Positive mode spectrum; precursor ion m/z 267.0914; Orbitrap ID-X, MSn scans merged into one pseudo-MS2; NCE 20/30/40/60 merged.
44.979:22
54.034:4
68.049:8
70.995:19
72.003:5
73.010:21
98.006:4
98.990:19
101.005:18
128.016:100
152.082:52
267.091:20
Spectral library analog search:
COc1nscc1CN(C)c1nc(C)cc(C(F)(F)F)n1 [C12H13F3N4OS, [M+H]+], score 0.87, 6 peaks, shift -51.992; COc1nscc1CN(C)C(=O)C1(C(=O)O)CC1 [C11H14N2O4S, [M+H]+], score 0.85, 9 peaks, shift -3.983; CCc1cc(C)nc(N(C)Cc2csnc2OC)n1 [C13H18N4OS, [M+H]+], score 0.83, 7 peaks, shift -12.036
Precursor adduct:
[M+H]+
Determine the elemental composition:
C11H14N4O2S
Label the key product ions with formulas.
152.082 C7H10N3O+; 128.016 C5H6NOS+; 98.990 C4H3OS+; 98.006 C4H4NS+
Neutral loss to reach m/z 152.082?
C4H5NOS
Tentative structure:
n1scc(CN(C)c2nccc(CO)n2)c1OC
Which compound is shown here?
(2-{[(3-methoxy-1,2-thiazol-4-yl)methyl](methyl)amino}pyrimidin-4-yl)methanol
